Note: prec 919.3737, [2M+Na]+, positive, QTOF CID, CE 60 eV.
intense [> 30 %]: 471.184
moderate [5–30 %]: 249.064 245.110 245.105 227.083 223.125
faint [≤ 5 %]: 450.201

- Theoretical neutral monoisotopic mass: 448.1911
- Which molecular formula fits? C25H25FN4O3
- Ion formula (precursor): C50H50F2N8NaO6+
- Degrees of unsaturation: 15
- Annotated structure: O=C(Nc1cccn(Cc2ccccc2)c1=O)N1CCCN(C(=O)c2ccccc2F)CC1
- So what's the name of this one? N-(1-benzyl-2-oxo-1,2-dihydropyridin-3-yl)-4-(2-fluorobenzoyl)-1,4-diazepane-1-carboxamide
